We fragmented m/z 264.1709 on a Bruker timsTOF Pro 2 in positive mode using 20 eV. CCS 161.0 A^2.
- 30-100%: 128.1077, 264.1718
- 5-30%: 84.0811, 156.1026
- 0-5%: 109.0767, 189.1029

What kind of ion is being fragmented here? [M+H]+. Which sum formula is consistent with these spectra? C14H21N3O2. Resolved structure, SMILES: c1(NC(=O)C2CCCN2CCCO)cccc(C)n1.
